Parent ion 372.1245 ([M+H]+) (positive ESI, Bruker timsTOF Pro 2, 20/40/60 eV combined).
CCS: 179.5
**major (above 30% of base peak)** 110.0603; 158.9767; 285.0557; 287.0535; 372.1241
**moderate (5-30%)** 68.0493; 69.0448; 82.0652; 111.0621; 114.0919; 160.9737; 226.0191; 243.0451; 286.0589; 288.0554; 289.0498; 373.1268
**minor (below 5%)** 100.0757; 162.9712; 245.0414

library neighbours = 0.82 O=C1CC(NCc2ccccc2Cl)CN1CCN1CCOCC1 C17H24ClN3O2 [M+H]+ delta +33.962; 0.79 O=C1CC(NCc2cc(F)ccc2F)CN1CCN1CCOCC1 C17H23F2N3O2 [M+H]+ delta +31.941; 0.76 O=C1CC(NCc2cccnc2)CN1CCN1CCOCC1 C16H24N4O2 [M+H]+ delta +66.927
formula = C17H23Cl2N3O2
neutral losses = C4H9NO (morpholine) to 285.0557
name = 4-{[(2,3-dichlorophenyl)methyl]amino}-1-[2-(morpholin-4-yl)ethyl]pyrrolidin-2-one
smiles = O=C1CC(NCc2cccc(Cl)c2Cl)CN1CCN1CCOCC1
